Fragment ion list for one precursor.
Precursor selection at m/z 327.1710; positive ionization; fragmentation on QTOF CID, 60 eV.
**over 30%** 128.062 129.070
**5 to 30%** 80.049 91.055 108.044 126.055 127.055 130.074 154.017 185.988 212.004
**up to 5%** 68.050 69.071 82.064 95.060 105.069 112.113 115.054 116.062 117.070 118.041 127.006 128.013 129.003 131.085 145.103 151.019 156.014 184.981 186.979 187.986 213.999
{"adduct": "[M+H]+", "neutral_mass": "326.1630", "precursor_ion": "C19H23N2O3+", "formula": "C19H22N2O3", "rdbe": "10", "smiles": "O=C(CC1CCc2ccccc2C1)N1CC(c2cc(CO)on2)C1"}
